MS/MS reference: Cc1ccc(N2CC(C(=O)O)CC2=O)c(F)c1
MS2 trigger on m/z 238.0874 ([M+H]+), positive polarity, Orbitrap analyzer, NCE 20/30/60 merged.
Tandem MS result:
65.0383 3
91.0539 28 C7H7+
109.0445 3 C7H6F+
109.0644 4
110.0523 2 C7H7F+
116.0491 2 C8H6N+
118.0648 2 C8H8N+
124.0554 2 C7H7FN+
136.0555 4 C8H7FN+
138.0712 100 C8H9FN+
192.0819 19 C11H11FNO+
238.0874 46 C12H13FNO3+
